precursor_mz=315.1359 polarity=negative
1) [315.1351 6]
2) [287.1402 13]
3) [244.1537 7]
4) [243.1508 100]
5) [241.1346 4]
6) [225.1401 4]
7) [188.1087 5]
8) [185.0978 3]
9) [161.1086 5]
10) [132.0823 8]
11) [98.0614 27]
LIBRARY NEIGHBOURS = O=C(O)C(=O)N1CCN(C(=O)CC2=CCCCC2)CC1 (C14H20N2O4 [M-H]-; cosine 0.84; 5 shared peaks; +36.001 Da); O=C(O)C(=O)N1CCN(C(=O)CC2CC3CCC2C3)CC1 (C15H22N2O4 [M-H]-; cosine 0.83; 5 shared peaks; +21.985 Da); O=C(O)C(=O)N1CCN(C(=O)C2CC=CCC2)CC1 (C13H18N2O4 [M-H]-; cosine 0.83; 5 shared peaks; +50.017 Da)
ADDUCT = [M-H]-
NEUTRAL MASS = 316.1423
FORMULA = C17H20N2O4
FRAGMENTS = 287.1402 C16H19N2O3-; 243.1508 C15H19N2O-; 188.1087 C12H14NO-; 132.0823 C9H10N-; 98.0614 C5H8NO-
NEUTRAL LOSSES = CO (carbon monoxide) to 287.1402
SMILES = O=C(O)C(=O)N1CCN(C(=O)C2(c3ccccc3)CCC2)CC1
NAME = 2-oxo-2-[4-(1-phenylcyclobutanecarbonyl)piperazin-1-yl]acetic acid
INSTRUMENT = Bruker timsTOF Pro 2
COLLISION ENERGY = 20 eV
CCS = 184.3
